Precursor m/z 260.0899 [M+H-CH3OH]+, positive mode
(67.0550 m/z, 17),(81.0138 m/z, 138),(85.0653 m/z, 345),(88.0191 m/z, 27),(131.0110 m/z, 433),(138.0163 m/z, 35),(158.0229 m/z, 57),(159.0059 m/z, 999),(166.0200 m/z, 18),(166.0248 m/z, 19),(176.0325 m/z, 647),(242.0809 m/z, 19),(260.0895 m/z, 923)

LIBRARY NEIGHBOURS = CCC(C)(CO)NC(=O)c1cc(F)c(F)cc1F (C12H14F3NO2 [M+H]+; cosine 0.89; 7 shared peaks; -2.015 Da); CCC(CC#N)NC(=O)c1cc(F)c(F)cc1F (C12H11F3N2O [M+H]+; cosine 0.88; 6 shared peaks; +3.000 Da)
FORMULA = C13H16F3NO3
FRAGMENTS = 176.0325 C7H5F3NO+; 159.0059 C7H2F3O+; 131.0110 C6H2F3+
SMILES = N(C(=O)c1cc(F)c(F)cc1F)C(C)(CCO)COC
INSTRUMENT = Bruker timsTOF Pro 2
COLLISION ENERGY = 20/40/60 eV combined
CCS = 148.2
